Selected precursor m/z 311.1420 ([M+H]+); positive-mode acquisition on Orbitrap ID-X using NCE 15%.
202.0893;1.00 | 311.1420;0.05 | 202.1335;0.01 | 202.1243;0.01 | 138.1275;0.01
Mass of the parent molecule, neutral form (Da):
310.1351
Formulas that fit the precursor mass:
C18H18F4 (+0.8 ppm), C15H22N2O3S (-1.3 ppm), C10H23ClN6OS (+1.5 ppm), C23H18O (-3.4 ppm), C17H23ClO3 (+3.7 ppm); 19 CHNOPSFCl formulas within 5 ppm
Write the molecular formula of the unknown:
C15H22N2O3S
Candidate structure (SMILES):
Cc1cnccc1OCC1CCN(S(=O)(=O)C2CC2)CC1
